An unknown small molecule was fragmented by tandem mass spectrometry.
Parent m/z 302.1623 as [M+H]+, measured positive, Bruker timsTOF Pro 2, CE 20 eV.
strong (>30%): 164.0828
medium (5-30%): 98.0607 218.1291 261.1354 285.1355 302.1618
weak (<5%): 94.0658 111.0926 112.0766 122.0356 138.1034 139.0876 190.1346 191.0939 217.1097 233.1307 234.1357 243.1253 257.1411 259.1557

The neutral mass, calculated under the [M+H]+ assumption, is 302.1623 - 1.0073 = 301.1550 Da.
22 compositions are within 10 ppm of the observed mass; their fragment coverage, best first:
C15H19N5O2 +3.8 ppm, 95%
C10H20ClN9 +6.7 ppm, 87%
C12H20FN5O3 0.0 ppm, 78%
C7H21ClFN9O +2.9 ppm, 73%
C13H24N3O3P -1.7 ppm, 69%
Note: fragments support C15H19N5O2 best. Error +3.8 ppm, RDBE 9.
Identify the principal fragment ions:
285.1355 C15H17N4O2+, loss of ammonia (H3N)
164.0828 C8H10N3O+, loss of C7H10N2O
139.0876 C7H11N2O+, loss of C8H9N3O
138.1034 C7H12N3+, loss of C8H8N2O2
122.0356 C5H4N3O+, loss of C10H16N2O
Putative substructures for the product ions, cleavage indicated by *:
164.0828 *C(=O)Nc1cc(C2CC2C)n[nH]1
139.0876 *Nc1c(C)noc1C1CC1
138.1034 *Nc1cc(C2CC2C)n[nH]1
The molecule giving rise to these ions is C1(c2cc(NC(=O)Nc3c(C)noc3C3CC3)[nH]n2)CC1C (C15H19N5O2).
